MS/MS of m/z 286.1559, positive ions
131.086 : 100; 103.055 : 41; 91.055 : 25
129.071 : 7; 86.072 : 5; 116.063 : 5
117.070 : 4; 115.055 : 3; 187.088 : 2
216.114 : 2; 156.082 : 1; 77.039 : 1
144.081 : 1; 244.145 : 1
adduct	[M+H]+
formula	C16H19N3O2
fragments	131.086 C10H11+; 129.071 C10H9+; 103.055 C8H7+; 91.055 C7H7+; 86.072 C3H8N3+
smiles	c1(CCNC(C)=O)noc(C2(c3ccccc3)CCC2)n1
name	N-{2-[5-(1-phenylcyclobutyl)-1,2,4-oxadiazol-3-yl]ethyl}acetamide
instrument	Bruker timsTOF Pro 2
collision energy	40 eV
ccs	164.5
